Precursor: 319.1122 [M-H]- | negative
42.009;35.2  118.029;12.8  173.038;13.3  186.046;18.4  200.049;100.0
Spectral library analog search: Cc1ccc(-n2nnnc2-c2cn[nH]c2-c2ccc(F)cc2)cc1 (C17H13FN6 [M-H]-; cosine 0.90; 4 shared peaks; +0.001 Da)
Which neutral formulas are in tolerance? C16H20N2O3S (0.0 ppm), C14H22FO5P (+1.8 ppm), C16H18ClFN4 (-2.9 ppm), C10H23Cl2FN4O2 (+4.0 ppm); 29 CHNOPSFCl formulas within 5 ppm
Q: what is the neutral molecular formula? C16H20N2O3S
Assigned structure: O=C(NC1CCOCC1)N(Cc1ccoc1)Cc1cccs1
Instrument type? Orbitrap ID-X
Collision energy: NCE 60%
